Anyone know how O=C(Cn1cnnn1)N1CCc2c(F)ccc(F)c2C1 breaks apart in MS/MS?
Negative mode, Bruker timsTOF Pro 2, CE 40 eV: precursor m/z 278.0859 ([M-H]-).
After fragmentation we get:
| m/z | rel. int. | ion |
|---|---|---|
| 148.0569 | 100 | C9H7FN- |
| 113.0206 | 56 | C6H3F2- |
| 93.0145 | 35 | C6H2F- |
| 166.0472 | 20 | C9H6F2N- |
| 128.0494 | 17 | C9H6N- |
| 139.0364 | 15 | C8H5F2- |
| 147.0490 | 13 |  |
| 146.0410 | 13 | C9H5FN- |
| 119.0299 | 12 | C8H4F- |
| 141.0512 | 9 | C8H7F2- |
| 127.0365 | 6 | C7H5F2- |
| 126.0346 | 6 | C9H4N- |
| 168.0631 | 5 | C9H8F2N- |
| 152.0296 | 5 | C8H4F2N- |
| 107.0309 | 4 |  |
| 176.0517 | 3 | C10H7FNO- |
Collision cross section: 159.9
